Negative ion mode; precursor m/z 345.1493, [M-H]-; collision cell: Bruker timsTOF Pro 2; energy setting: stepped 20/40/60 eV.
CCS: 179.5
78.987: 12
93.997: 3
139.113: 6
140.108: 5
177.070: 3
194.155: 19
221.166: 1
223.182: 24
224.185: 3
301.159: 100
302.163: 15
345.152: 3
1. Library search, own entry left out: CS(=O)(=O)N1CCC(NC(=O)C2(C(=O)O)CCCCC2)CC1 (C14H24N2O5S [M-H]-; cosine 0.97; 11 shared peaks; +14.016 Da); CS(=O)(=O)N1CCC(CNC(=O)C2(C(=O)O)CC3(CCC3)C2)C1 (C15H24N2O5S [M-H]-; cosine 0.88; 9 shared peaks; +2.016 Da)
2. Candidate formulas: C15H26N2O5S (+1.0 ppm), C17H28Cl2N2O (-3.7 ppm), C16H27FN2OS2 (+4.9 ppm), C24H20F2 (+9.4 ppm); 64 CHNOPSFCl formulas within 10 ppm
3. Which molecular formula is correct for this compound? C15H26N2O5S
4. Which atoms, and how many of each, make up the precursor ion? C15H25N2O5S-
5. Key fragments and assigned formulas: 301.159 C14H25N2O3S-; 223.182 C13H23N2O-; 194.155 C12H20NO-; 140.108 C8H14NO-; 78.987 CH3O2S-
6. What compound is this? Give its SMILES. CS(=O)(=O)N1CCC(NC(=O)C2(C(=O)O)CCCCCC2)CC1
7. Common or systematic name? 1-[(1-methanesulfonylpiperidin-4-yl)carbamoyl]cycloheptane-1-carboxylic acid
